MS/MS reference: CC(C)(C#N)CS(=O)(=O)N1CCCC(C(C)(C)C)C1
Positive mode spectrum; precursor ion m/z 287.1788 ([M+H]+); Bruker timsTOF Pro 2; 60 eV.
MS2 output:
84.082, int 999 [C5H10N+]
126.128, int 221 [C8H16N+]
82.066, int 99 [C5H8N+]
140.144, int 63 [C9H18N+]
67.055, int 39 [C5H7+]
70.066, int 32 [C4H8N+]
